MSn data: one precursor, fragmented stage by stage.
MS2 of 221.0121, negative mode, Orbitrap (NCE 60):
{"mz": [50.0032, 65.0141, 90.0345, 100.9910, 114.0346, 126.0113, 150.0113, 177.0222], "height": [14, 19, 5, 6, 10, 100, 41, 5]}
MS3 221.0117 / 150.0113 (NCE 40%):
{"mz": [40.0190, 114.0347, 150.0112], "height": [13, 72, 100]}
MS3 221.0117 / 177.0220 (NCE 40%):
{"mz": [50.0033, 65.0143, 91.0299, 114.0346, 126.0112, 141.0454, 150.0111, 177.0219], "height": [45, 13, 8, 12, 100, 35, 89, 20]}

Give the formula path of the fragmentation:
C10H6ClN2O2-, minus CO2 gives C9H6ClN2-
Question: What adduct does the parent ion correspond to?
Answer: [M-H]-
Question: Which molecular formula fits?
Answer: C10H7ClN2O2
Question: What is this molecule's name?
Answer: 1-(3-chlorophenyl)-1H-pyrazole-4-carboxylic acid
Question: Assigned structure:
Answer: O=C(O)c1cnn(-c2cccc(Cl)c2)c1
